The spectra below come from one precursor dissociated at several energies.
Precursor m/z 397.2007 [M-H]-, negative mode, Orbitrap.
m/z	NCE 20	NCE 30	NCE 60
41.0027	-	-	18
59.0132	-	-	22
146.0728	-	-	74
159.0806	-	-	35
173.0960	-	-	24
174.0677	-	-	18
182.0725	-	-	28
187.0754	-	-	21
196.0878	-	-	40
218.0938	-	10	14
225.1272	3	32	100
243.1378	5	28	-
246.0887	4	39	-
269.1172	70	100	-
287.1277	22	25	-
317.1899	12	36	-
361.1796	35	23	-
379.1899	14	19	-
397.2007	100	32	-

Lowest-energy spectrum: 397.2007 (C24H29O5-) on top. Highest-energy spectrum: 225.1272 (C16H17O-) on top.
- Neutral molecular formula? C24H30O5
- What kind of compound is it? Fatty alcohols
- Candidate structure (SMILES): CC#CCC(C)C(O)C=CC1C(O)CC2Oc3c(CCCC(=O)O)cccc3C21
- What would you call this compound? beraprost
